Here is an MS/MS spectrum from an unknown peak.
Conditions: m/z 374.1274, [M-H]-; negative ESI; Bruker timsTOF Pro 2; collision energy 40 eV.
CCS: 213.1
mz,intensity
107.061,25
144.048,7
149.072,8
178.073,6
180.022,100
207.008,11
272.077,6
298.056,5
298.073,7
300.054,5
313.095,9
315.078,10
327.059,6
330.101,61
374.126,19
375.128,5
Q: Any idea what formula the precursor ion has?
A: C19H21ClN3O3-
Q: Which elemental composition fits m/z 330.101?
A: C17H17ClN3O2-
Q: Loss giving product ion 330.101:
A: C2H4O
Q: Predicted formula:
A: C19H22ClN3O3
Q: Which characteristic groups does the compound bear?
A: amide, methoxy, benzene ring, pyrazole, aryl chloride
Q: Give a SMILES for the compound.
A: COc1cc2c(cc1Cl)CN(C(=O)c1n[nH]c3c1CC(C)OC3C)CC2
